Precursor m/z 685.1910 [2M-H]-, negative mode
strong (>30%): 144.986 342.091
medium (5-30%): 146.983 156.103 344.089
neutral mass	343.0987
formula	C16H19ClFNO4
fragments	342.091 C16H18ClFNO4-; 156.103 C8H14NO2-; 144.986 C6H3ClFO-
smiles	C(=O)(O)CCC1CCCCN1C(=O)COc1ccc(F)cc1Cl
instrument	Bruker timsTOF Pro 2
collision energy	40 eV
ccs	247.3
